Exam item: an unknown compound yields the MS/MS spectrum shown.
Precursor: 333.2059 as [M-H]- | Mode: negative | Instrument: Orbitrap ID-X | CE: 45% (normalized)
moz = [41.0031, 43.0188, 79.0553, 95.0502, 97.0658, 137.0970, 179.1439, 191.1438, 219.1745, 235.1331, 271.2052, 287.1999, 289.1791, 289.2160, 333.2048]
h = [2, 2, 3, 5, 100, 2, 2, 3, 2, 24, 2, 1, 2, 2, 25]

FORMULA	C20H30O4
SMILES	C=CC1(C)CC(O)C2(CCC3C(C)(C(=O)O)CCCC3(C)C2=O)C1
NAME	challenge-153
